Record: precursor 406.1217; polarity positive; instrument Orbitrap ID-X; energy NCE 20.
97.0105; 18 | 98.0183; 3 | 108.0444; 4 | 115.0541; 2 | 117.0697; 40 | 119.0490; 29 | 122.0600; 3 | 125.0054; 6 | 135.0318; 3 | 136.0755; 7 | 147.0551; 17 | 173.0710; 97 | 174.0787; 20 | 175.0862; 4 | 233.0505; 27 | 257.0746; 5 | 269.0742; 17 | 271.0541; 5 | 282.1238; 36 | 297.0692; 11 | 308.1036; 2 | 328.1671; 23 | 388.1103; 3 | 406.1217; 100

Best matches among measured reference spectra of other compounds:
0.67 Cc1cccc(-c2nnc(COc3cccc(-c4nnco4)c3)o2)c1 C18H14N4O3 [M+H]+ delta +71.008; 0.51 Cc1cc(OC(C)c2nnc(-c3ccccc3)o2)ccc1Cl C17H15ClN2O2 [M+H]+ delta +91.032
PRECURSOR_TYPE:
[M+H]+
Formula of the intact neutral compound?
C22H19N3O3S
Precursor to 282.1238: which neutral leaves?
C6H4OS
Present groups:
amide; benzene ring; thiophene
Structural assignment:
Cc1ccccc1-c1nnc(COc2ccc(NC(=O)Cc3cccs3)cc2)o1
Compound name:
N-(4-{[5-(2-METHYLPHENYL)-1,3,4-OXADIAZOL-2-YL]METHOXY}PHENYL)-2-(THIOPHEN-2-YL)ACETAMIDE
